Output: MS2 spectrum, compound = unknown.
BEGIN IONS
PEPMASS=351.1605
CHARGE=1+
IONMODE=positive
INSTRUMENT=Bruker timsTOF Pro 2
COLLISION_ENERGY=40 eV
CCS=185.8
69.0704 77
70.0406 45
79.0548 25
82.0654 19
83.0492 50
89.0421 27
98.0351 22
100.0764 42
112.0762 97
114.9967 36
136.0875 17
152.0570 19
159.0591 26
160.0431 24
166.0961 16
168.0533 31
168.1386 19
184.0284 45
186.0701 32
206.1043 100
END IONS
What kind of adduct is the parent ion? [M+H]+. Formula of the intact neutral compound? C15H22N6O2S. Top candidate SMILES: CC(C)C(Sc1nnc(Cn2cncn2)o1)C(=O)NC1CCCC1.
